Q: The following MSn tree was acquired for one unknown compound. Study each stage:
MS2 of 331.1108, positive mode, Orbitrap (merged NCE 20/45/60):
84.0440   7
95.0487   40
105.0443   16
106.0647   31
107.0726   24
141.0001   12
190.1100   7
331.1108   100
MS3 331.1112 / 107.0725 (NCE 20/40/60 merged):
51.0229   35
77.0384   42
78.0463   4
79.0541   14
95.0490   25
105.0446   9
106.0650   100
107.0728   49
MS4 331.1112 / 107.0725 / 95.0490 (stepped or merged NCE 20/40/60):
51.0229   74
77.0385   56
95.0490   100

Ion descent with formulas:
C17H19N2O3S+, minus C10H10NO3S gives C7H9N+
{"adduct": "[M+H]+", "formula": "C17H18N2O3S", "smiles": "O=C1CC(CNS(=O)(=O)c2ccccc2)CN1c1ccccc1"}
